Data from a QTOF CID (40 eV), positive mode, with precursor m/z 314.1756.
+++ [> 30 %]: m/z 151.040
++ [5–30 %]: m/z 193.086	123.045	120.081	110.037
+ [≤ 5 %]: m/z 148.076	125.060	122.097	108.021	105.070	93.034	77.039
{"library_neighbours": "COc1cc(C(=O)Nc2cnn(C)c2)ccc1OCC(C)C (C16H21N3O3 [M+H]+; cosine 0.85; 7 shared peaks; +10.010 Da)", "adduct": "[M+H]+", "candidate_formulas": "C12H23N7OS (-0.5 ppm), C19H23NO3 (+1.7 ppm), C14H24ClN5O (+4.4 ppm), C13H25F2NO5 (-5.6 ppm); 27 CHNOPSFCl formulas within 10 ppm", "formula": "C19H23NO3", "precursor_ion": "C19H24NO3+", "groups": "amide, methoxy, benzene ring", "smiles": "O(C)c1cc(C(=O)Nc2ccc(C)cc2C)ccc1OCCC"}
